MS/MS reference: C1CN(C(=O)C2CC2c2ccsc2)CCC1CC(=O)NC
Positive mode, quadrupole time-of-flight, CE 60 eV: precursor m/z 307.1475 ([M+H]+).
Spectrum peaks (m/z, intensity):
less abundant at m/z 83.0490 [C5H7O+],97.0111 [C5H5S+],126.0920 [C7H12NO+],150.0142 [C8H6OS+],151.0211 [C8H7OS+].
abundant at m/z 77.0385 [C6H5+],79.0539 [C6H7+],82.0648 [C5H8N+],89.0384,107.0494 [C7H7O+],123.0265 [C7H7S+],133.0112 [C8H5S+].
CCS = 172.8
